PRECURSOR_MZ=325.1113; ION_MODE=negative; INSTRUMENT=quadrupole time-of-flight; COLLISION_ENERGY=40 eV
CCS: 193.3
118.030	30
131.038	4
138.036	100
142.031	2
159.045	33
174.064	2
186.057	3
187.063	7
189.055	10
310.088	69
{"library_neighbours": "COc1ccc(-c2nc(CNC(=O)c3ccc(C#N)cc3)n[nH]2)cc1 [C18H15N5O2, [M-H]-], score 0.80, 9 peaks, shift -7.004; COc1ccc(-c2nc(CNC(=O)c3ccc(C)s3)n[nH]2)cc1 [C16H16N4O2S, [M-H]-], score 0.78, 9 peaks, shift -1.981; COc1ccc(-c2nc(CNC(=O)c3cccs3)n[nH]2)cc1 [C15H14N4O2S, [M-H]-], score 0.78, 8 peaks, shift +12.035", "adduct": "[M-H]-", "neutral_mass": "326.1179", "formula": "C17H15FN4O2", "fragments": "310.088 C16H11FN4O2-; 138.036 C7H5FNO-; 118.030 C7H4NO-", "groups": "amide, methoxy, benzene ring, aryl fluoride", "name": "3-fluoro-N-{[5-(4-methoxyphenyl)-1H-1,2,4-triazol-3-yl]methyl}benzamide", "smiles": "COc1ccc(-c2nc(CNC(=O)c3cccc(F)c3)n[nH]2)cc1"}
